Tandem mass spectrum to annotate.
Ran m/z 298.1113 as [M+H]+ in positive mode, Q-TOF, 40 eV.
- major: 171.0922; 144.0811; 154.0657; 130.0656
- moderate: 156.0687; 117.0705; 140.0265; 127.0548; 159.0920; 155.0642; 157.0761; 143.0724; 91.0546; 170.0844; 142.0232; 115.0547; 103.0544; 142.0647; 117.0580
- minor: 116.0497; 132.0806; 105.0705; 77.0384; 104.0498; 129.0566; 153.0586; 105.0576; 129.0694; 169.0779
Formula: C17H16ClN3
Smiles: Cc1cccc(-c2[nH]ncc2CNc2ccc(Cl)cc2)c1
